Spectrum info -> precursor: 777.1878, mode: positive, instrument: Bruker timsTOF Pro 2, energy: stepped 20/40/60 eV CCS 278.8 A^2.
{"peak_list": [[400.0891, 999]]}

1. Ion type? [2M+Na]+
2. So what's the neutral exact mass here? 377.0987
3. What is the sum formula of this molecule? C18H14F3N3O3
